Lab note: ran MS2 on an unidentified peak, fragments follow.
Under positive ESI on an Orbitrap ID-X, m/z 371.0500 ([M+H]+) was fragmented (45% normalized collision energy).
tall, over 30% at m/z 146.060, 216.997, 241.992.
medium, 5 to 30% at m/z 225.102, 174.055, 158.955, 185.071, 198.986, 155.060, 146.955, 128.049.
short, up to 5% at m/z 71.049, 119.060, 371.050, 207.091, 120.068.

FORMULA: C17H15BrN4O
RDBE: 12
GROUPS: amide, benzene ring, pyridine, pyrazole, aryl bromide
SMILES: O=C(c1ccc2ccccc2n1)N1CC(Cn2cc(Br)cn2)C1
